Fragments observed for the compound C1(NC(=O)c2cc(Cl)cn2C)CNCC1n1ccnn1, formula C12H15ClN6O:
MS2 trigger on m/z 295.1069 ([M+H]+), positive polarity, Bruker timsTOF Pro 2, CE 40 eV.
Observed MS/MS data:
68.049 225
70.040 55
78.032 37
81.058 64
83.060 67
86.997 41
114.011 147
116.027 39
142.006 999
CCS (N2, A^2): 166.4
